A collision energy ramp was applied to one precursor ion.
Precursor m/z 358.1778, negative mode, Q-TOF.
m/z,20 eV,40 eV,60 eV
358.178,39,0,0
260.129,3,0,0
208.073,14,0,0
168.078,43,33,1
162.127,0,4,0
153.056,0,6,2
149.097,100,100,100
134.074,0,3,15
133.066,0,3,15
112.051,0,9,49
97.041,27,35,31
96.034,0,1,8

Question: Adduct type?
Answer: [M-H]-
Question: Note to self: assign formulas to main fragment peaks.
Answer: 208.073 C9H10N3O3-; 168.078 C7H10N3O2-; 149.097 C10H13O-; 133.066 C9H9O-; 97.041 C4H5N2O-
Question: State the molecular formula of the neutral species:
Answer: C19H25N3O4
Question: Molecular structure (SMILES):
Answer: Cc1cc(NC(=O)CN(C)C(=O)COc2ccc(C(C)(C)C)cc2)no1
